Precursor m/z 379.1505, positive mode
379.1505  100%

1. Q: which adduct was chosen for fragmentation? [M+H]+
2. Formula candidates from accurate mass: C17H20F2N6S (-1.6 ppm), C18H26Cl2F2N2 (-2.3 ppm), C15H26ClF3O5 (+3.0 ppm), C20H27O3PS (+3.6 ppm), C12H23N6O6P (+4.1 ppm); 63 CHNOPSFCl formulas within 5 ppm
3. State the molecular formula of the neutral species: C17H20F2N6S
4. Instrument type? Orbitrap ID-X
5. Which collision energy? 20% (normalized)
